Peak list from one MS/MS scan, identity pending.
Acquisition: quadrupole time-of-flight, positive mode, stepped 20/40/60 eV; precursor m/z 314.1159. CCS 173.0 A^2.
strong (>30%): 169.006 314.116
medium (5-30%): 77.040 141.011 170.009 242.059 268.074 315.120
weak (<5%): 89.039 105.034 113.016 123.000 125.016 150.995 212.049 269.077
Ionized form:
[M+H]+
Elemental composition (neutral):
C15H20ClNO4
Tentative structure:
CCOCC1CN(Cc2cc(C(=O)O)ccc2Cl)CCO1
